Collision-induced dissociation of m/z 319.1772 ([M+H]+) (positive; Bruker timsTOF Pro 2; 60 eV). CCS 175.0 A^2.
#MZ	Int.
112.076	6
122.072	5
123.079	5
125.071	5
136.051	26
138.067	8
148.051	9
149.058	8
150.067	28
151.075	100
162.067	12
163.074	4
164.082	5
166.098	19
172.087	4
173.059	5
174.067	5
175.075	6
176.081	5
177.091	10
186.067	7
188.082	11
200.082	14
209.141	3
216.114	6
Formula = C16H22N4O3
Groups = amide, methoxy, pyridine, piperazine
Smiles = COc1ccc(NC(=O)C2CC2)c(N2CCN(C(C)=O)CC2)n1
